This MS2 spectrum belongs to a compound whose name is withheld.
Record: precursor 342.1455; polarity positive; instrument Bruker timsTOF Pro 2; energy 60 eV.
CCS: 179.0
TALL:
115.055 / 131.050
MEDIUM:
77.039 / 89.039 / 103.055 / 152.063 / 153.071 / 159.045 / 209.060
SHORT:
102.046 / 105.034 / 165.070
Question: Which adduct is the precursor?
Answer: [M+H]+
Question: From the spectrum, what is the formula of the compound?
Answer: C18H19N3O4
Question: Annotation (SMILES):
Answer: COC1CC(c2nc(C)no2)N(C(=O)C2=Cc3ccccc3OC2)C1
Question: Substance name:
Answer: 5-[(2R,4R)-1-(2H-chromene-3-carbonyl)-4-methoxypyrrolidin-2-yl]-3-methyl-1,2,4-oxadiazole
